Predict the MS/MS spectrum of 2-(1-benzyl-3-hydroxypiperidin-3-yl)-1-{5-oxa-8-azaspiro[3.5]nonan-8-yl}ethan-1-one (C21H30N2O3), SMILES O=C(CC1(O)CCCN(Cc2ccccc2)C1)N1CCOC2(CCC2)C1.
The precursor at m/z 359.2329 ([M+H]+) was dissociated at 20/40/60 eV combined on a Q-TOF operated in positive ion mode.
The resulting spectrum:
359.234 100 C21H31N2O3+
341.223 24 C21H29N2O2+
234.149 3 C14H20NO2+
232.133 2 C14H18NO2+
214.123 6 C14H16NO+
186.128 60 C13H16N+
123.068 3 C7H9NO+
96.081 6 C6H10N+
91.054 98 C7H7+
CCS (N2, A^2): 187.4
